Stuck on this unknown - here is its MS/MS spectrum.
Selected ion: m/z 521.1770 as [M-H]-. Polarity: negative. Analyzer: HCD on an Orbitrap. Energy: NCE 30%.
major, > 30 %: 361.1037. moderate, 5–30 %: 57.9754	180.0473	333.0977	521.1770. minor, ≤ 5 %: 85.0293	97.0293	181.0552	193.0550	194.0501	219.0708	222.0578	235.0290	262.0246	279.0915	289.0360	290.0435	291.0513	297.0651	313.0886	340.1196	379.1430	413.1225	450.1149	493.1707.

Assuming [M-H]-, subtracting the adduct gives 521.1770 + 1.0073 = 522.1843 Da for the neutral.
Elemental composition C23H28F2N6O4S (-3.5 ppm, RDBE 12), picked from 225 formulas within 5 ppm.
MS2 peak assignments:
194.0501 C7H8N5S-, loss of C16H19F2NO4
97.0293 C5H5O2-, loss of C18H22F2N6O2S
Suggested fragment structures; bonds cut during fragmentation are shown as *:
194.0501 *c1nc(SCCC)nc2c1nnn2*
97.0293 *C1CC(*)C(O)C1O
Confirmed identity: Ticagrelor, C23H28F2N6O4S, c1(NC2CC2c2ccc(F)c(F)c2)nc(SCCC)nc2c1nnn2C1CC(OCCO)C(O)C1O
Which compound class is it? Triazolopyrimidines
